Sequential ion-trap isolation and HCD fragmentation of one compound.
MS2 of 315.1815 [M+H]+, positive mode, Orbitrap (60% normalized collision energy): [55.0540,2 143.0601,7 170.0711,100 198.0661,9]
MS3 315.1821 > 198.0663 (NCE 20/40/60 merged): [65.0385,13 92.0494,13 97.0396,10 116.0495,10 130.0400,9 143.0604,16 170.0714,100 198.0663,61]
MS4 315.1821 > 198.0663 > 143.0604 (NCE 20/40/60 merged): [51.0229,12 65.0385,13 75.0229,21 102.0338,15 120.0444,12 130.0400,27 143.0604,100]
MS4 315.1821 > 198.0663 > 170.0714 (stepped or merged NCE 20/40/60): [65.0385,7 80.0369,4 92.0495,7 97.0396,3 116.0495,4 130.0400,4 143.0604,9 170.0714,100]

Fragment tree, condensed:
C17H23N4O2+ -(C6H15NO)-> C11H8N3O+ -(C2HNO)-> C9H7N2+
C17H23N4O2+ -(C6H15NO)-> C11H8N3O+ -(CO)-> C10H8N3+
Q: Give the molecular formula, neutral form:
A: C17H22N4O2
Q: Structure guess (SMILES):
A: CCC(C)C(CO)NC(=O)c1cccc(Nc2ncccn2)c1
